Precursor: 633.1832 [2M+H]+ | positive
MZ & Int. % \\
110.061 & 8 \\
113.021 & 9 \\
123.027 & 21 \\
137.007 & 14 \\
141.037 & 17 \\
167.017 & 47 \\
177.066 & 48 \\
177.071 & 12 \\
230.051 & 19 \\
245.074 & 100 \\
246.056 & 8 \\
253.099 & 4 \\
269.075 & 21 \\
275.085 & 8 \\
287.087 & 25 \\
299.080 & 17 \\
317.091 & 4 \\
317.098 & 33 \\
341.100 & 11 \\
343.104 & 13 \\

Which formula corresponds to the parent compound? C16H16N2O3S
Peak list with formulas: 245.074 C13H13N2OS+, 177.066 C9H9N2O2+, 167.017 C8H7O2S+
How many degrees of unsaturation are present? 10
Which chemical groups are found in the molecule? amide, benzene ring, thiophene
Identify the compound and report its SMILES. CC(=O)Nc1cccc(NC(=O)c2cc3c(s2)CCOC3)c1
Instrument: Bruker timsTOF Pro 2
CE: 60 eV
CCS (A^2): 239.4
